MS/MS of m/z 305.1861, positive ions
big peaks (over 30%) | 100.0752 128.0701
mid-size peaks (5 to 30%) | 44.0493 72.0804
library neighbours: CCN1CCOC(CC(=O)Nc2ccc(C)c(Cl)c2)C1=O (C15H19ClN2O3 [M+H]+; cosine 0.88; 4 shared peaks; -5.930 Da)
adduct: [M+H]+
formula: C17H24N2O3
precursor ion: C17H25N2O3+
fragments: 128.0701 C6H10NO2+; 100.0752 C5H10NO+; 72.0804 C4H10N+
groups: amide; lactam; benzene ring; morpholine
smiles: CCN1CCOC(CC(=O)Nc2ccc(C(C)C)cc2)C1=O
instrument: Orbitrap ID-X
collision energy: 60% (normalized)
